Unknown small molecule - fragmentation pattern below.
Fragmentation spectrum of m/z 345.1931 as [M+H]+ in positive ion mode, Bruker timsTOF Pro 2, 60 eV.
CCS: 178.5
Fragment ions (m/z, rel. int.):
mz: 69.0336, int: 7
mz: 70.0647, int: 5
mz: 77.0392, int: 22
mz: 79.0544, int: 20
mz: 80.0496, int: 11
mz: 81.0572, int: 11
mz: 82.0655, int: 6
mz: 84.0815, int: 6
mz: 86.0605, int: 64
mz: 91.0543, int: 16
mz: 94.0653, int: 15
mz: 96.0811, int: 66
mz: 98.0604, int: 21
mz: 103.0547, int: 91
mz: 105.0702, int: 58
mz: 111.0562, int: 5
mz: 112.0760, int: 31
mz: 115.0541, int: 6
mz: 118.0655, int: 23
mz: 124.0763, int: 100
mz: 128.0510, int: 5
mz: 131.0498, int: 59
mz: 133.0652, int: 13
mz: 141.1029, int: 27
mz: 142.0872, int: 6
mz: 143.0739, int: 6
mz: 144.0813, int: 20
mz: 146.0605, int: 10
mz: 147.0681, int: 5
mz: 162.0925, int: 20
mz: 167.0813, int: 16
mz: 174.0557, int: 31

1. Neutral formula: C18H24N4O3
2. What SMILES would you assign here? C(CNC(=O)N1CC(N2CCCC2=O)C1)c1cccc(C(=O)NC)c1
